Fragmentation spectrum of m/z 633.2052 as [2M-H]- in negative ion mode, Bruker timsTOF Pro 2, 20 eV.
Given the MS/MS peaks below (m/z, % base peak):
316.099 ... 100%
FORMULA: C17H16FNO4
FRAGMENTS: 316.099 C17H15FNO4-
